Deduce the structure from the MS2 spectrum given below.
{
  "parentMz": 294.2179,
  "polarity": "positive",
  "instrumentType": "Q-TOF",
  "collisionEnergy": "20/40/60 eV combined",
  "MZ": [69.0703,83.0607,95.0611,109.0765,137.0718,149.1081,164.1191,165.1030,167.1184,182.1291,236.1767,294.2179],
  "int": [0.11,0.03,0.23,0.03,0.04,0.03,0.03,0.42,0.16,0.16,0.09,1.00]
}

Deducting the [M+H]+ adduct from the precursor gives 294.2179 - 1.0073 = 293.2106 Da.
Candidates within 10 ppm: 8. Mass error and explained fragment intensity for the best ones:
C16H27N3O2 +1.0 ppm, 100%
C11H28ClN7 +3.9 ppm, 49%
C14H26F3N3 +9.3 ppm, 30%
Best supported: C16H27N3O2, mass error +1.0 ppm, RDBE 5.
The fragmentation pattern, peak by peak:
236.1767 C13H22N3O+, loss of C3H6O
182.1291 C9H16N3O+, loss of C7H12O
167.1184 C9H15N2O+, loss of C7H13NO
165.1030 C9H13N2O+, loss of C7H15NO
137.0718 C7H9N2O+, loss of C9H19NO
109.0765 C6H9N2+, loss of C10H19NO2
95.0611 C5H7N2+, loss of C11H21NO2
83.0607 C4H7N2+, loss of C12H21NO2
69.0703 C5H9+, loss of C11H19N3O2
Each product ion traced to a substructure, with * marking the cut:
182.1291 *NC1CCCOC1c1cnn(C)c1
167.1184 *C1CCCOC1c1cnn(C)c1
165.1030 *C1CCCOC1c1cnn(C)c1
137.0718 *CCOC(*)c1cnn(C)c1
Assigned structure CC1CC(NC2CCCOC2c2cnn(C)c2)CC(C)O1; molecular formula C16H27N3O2.
